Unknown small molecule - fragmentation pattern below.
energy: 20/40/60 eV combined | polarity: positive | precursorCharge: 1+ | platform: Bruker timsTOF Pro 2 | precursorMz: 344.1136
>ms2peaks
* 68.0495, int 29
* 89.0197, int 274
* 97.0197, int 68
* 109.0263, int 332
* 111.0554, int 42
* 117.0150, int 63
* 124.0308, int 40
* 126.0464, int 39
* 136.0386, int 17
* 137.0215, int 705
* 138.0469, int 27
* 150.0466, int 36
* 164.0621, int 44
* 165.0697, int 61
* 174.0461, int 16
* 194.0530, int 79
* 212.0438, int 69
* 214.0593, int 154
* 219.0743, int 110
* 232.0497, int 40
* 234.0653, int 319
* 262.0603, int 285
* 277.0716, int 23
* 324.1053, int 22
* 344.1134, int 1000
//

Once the [M+H]+ adduct is accounted for, M = 344.1136 - 1.0073 = 343.1063 Da.
Accurate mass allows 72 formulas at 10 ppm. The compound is C14H13F4N5O (+2.0 ppm, 9 rings plus double bonds).
Here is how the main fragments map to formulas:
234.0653 C9H8F4N3+, loss of C5H6N2O
219.0743 C9H10F3N2O+, loss of C5H4FN3
164.0621 C8H7FN3+, loss of C6H7F3N2O
111.0554 C5H7N2O+, loss of C9H7F4N3
109.0263 C4H4F3+, loss of C10H10FN5O
97.0197 C4H2FN2+, loss of C10H12F3N3O
89.0197 C4H3F2+, loss of C10H11F2N5O
Fragment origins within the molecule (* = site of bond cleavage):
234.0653 *C1(C(F)(F)F)CCN(c2cnc(F)cn2)C1
164.0621 *C1(*)CCN(c2cnc(F)cn2)C1
111.0554 *c1nc(C2CC2)no1
97.0197 *c1cnc(F)cn1
Match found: C14H13F4N5O / Fc1cnc(N2CCC(c3nc(C4CC4)no3)(C(F)(F)F)C2)cn1
